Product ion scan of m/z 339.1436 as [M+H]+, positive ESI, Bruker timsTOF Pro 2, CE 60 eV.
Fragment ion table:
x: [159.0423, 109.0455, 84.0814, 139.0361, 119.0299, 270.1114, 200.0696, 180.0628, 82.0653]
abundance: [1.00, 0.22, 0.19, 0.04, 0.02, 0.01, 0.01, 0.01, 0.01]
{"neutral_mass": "338.1354", "precursor_ion": "C16H18F3N4O+", "fragments": "159.0423 C8H6F3+; 84.0814 C5H10N+", "formula": "C16H17F3N4O", "smiles": "O=C(Cc1ccccc1C(F)(F)F)N1CCCC1Cn1ccnn1"}
